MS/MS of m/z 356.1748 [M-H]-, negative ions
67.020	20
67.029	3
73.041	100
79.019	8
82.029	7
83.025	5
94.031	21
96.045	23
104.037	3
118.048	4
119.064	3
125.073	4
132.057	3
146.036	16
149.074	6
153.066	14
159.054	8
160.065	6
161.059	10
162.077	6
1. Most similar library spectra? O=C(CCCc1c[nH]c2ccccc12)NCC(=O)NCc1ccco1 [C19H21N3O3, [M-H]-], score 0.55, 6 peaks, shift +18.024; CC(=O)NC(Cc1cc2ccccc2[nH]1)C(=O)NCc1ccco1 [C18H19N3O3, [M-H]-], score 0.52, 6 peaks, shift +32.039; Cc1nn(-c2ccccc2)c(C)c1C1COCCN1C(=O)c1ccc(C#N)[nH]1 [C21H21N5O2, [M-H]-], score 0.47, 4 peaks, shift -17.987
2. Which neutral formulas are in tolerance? C18H23F4N3 (-2.1 ppm), C15H27N5O3S (-3.9 ppm), C16H33Cl2NO3 (-4.7 ppm), C18H23N5O3 (+5.6 ppm); 46 CHNOPSFCl formulas within 10 ppm
3. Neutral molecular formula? C18H23N5O3
4. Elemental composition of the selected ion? C18H22N5O3-
5. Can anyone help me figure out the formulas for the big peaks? 96.045 C5H6NO-; 94.031 C5H4NO-; 73.041 C2H5N2O-
6. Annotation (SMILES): Cn1nccc1C1C(NCC(=O)NCc2ccco2)CC(=O)N1C1CC1
7. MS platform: Bruker timsTOF Pro 2
8. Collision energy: 60 eV
9. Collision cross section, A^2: 181.8
